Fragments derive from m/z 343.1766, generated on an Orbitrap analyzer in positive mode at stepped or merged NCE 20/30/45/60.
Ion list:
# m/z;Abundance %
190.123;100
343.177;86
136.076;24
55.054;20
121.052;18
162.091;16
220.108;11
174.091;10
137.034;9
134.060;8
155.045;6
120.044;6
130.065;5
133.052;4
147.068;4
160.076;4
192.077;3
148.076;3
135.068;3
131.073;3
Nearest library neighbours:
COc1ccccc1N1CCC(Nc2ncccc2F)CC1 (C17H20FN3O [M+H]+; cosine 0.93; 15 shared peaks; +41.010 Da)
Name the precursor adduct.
[M+H]+
Formula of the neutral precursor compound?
C18H22N4O3
Peak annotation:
220.108 C11H14N3O2+; 190.123 C12H16NO+; 174.091 C11H12NO+; 162.091 C10H12NO+; 137.034 C6H5N2O2+; 136.076 C8H10NO+; 134.060 C8H8NO+; 55.054 C4H7+
Give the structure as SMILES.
COc1ccccc1N1CCC(NC(=O)c2ccc(=O)n(C)n2)CC1
